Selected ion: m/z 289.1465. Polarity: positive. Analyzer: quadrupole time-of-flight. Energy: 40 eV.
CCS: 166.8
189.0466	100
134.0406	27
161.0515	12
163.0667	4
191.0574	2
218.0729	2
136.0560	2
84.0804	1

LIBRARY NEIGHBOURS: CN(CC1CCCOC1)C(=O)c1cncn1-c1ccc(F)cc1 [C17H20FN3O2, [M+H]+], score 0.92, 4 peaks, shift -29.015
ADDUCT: [M+H]+
FORMULA: C15H17FN4O
FRAGMENTS: 189.0466 C10H6FN2O+, 163.0667 C9H8FN2+, 161.0515 C9H6FN2+
RDBE: 9
GROUPS: amide, primary amine, benzene ring, pyrrolidine, imidazole, aryl fluoride
SMILES: NCC1CCN(C(=O)c2cncn2-c2ccc(F)cc2)C1
